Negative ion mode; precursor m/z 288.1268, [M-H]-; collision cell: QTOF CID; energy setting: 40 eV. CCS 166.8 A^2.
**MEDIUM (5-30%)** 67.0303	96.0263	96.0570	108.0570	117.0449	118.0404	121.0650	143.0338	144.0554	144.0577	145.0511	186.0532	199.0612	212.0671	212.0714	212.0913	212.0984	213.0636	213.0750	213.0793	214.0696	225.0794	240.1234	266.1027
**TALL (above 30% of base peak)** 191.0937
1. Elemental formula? C14H16FN5O
2. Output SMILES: Cc1nc(C2CCCCN2C(=O)c2ccncc2F)n[nH]1
